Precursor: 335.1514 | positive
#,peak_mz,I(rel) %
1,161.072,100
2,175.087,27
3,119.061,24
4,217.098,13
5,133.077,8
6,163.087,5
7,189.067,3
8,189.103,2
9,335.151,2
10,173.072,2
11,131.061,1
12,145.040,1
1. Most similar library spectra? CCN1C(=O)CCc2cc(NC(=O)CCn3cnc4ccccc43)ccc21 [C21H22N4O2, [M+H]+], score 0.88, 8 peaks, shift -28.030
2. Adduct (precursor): [M+H]+
3. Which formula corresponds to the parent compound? C19H18N4O2
4. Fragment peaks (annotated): 175.087 C10H11N2O+, 161.072 C9H9N2O+, 119.061 C7H7N2+
5. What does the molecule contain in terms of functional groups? amide, lactam, benzene ring, imidazole
6. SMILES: O=C(CCn1cnc2ccccc21)Nc1ccc2c(c1)CCC(=O)N2
7. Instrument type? Bruker timsTOF Pro 2
8. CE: 40 eV
9. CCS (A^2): 189.6
